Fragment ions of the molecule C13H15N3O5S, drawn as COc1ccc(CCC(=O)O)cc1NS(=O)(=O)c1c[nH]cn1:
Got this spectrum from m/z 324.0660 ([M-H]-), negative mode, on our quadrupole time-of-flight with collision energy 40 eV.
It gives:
**+++, above 30% of base peak** 82.0175 129.9847
**++, 5-30%** 66.0227 133.0530 196.0072 264.0449
**+, below 5%** 149.0488 177.0431
Ion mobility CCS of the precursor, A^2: 162.2
